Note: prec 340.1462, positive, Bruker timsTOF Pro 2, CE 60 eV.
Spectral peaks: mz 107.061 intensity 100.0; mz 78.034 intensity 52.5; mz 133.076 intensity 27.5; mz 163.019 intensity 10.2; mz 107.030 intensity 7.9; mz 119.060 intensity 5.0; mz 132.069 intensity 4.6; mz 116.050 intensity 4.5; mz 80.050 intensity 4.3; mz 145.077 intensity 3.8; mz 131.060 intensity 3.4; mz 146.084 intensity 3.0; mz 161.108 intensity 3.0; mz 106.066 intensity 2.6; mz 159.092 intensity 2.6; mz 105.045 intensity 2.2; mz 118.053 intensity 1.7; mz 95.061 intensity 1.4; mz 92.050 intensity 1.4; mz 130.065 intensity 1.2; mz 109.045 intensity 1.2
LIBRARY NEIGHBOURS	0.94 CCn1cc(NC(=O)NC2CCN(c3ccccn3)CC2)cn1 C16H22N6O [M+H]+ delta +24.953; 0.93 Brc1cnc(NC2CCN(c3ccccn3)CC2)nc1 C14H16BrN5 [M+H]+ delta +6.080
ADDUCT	[M+H]+
FORMULA	C19H18FN3O2
PRECURSOR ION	C19H19FN3O2+
FRAGMENTS	163.019 C9H4FO2+, 133.076 C8H9N2+, 107.061 C6H7N2+, 107.030 C7H4F+, 78.034 C5H4N+
RDBE	12
SMILES	O=C(NC1CCN(c2ccccn2)CC1)c1cc2cc(F)ccc2o1
